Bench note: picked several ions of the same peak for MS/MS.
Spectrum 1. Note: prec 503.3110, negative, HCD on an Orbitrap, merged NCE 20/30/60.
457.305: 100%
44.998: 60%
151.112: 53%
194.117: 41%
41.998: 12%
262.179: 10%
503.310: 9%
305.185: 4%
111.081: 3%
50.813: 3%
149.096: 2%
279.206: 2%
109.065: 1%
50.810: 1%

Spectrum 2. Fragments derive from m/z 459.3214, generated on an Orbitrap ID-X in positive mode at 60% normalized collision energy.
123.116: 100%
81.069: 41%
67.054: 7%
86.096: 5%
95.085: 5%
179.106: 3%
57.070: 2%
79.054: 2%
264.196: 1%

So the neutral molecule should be 458.3128 from 503.3110 as [M+HCOO]-; 458.3141 from 459.3214 as [M+H]+.
{"formula": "C27H42N2O4", "fragments": "from the [M+H]+ precursor, 123.116 C9H15+, 95.085 C7H11+, 86.096 C5H12N+, 81.069 C6H9+, 67.054 C5H7+", "smiles": "CC12CCC(C(=O)NCCCCCNC(=O)C34CCC(C)(C(=O)C3)C4(C)C)(CC1=O)C2(C)C"}
